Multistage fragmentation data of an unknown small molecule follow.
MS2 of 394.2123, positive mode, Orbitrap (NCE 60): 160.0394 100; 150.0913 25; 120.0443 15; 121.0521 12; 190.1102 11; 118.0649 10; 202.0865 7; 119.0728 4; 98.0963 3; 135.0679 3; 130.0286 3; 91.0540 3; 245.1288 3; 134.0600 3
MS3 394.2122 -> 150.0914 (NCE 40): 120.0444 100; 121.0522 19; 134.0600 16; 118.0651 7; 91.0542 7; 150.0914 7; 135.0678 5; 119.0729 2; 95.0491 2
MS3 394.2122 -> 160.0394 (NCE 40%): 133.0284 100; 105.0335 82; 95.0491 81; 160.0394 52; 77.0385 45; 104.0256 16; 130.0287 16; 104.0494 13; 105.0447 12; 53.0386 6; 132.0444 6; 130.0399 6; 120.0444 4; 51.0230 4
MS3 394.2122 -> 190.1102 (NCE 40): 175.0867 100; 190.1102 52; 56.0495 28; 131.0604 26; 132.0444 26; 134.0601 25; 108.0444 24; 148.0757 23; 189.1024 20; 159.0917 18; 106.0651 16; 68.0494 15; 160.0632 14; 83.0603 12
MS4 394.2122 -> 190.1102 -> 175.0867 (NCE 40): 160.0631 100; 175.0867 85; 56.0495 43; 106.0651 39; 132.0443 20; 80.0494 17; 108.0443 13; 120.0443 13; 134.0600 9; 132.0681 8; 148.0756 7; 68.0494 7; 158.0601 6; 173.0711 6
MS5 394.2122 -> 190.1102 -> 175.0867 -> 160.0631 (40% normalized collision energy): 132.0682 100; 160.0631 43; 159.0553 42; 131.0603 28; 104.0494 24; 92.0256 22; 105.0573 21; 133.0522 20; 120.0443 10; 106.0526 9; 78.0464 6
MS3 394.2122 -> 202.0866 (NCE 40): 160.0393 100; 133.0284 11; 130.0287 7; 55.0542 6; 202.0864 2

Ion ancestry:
C23H28N3O3+ -(C14H16N2O2)-> C9H12NO+
C23H28N3O3+ -(C14H22N2O)-> C9H6NO2+
C23H28N3O3+ -(C12H14NO2)-> C11H14N2O+ -(CH3)-> C10H11N2O+ -(CH3)-> C9H8N2O+
C23H28N3O3+ -(C11H16N2O)-> C12H12NO2+
adduct: [M+H]+
formula: C23H27N3O3
smiles: c1ccc(N2CCN(CCCCN3C(=O)c4ccccc4C3=O)CC2)c(OC)c1
